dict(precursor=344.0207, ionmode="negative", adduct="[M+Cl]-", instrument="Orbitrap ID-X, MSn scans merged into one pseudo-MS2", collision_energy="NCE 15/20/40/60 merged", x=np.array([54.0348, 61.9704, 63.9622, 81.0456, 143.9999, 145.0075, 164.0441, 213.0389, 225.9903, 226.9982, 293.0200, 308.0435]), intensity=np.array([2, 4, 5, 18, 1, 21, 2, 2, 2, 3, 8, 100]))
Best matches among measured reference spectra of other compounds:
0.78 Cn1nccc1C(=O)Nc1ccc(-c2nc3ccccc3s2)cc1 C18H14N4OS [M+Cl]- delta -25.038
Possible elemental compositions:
C9H10F3N5O2S (+1.8 ppm), C8H9F2N5O6 (-2.6 ppm), C13H15Cl2F2NO (+4.6 ppm); 30 CHNOPSFCl formulas within 5 ppm
Write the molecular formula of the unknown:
C9H10F3N5O2S
IHD?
6
Any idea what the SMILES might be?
Cn1cc(S(=O)(=O)Nc2cn(C)nc2C(F)(F)F)cn1
